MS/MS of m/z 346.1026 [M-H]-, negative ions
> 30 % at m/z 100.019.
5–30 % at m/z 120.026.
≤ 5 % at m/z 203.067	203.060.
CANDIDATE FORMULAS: C17H18FN3O2S (-1.4 ppm), C25H14FN (-3.3 ppm), C21H18NO2P (+6.8 ppm); 78 CHNOPSFCl formulas within 10 ppm
FORMULA: C17H18FN3O2S
FRAGMENTS: 203.060 C14H7N2-, 120.026 C7H3FN-, 100.019 C7H2N-
SMILES: c1cc(NCc2cc(C#N)ccc2F)ccc1S(=O)(=O)NC(C)C
INSTRUMENT: Bruker timsTOF Pro 2
COLLISION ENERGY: 60 eV
CCS: 193.6
